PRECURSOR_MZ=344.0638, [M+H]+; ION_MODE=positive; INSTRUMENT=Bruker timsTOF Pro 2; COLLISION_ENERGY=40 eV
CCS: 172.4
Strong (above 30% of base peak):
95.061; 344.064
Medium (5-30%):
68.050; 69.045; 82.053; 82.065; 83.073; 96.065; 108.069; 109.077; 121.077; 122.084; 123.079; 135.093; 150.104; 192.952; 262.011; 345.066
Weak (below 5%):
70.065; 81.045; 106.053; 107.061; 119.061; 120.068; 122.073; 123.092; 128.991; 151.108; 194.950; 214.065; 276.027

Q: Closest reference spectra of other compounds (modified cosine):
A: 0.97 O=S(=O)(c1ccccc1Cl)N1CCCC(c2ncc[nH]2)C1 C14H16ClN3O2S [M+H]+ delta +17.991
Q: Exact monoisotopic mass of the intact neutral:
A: 343.0558
Q: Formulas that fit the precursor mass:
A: C15H19ClNO2PS (+0.8 ppm), C14H15ClFN3O2S (+2.2 ppm), C8H17ClF3N3O4S (-4.4 ppm), C13H4F3N9 (+6.8 ppm), C13H23Cl2NOS2 (-9.6 ppm); 101 CHNOPSFCl formulas within 10 ppm
Q: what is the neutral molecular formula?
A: C14H15ClFN3O2S
Q: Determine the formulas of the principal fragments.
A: 262.011 C10H10ClFNO2S+, 192.952 C6H3ClFO2S+, 109.077 C6H9N2+, 83.073 C5H9N+, 82.065 C5H8N+, 82.053 C4H6N2+, 69.045 C3H5N2+, 68.050 C4H6N+
Q: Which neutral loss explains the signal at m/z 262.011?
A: C4H6N2
Q: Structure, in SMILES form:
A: O=S(=O)(c1cc(Cl)ccc1F)N1CCCC(c2ncc[nH]2)C1
